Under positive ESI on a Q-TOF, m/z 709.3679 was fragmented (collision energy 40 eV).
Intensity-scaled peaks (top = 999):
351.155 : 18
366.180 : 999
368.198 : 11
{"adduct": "[2M+Na]+", "formula": "C19H25N3O3", "fragments": "366.180 C19H25N3NaO3+"}
